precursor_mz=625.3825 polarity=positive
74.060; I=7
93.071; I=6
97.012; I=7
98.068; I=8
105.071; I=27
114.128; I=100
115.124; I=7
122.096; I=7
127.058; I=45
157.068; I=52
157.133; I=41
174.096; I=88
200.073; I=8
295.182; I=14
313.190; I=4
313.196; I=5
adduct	[2M+H]+
formula	C16H28N2O2S
fragments	174.096 C8H16NOS+, 157.133 C8H17N2O+, 157.068 C8H13OS+, 127.058 C7H11S+, 114.128 C7H16N+
smiles	CCCC1(CNC(=O)NC2CCOC3(CCSC3)C2)CC1
instrument	Bruker timsTOF Pro 2
collision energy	60 eV
ccs	255.9
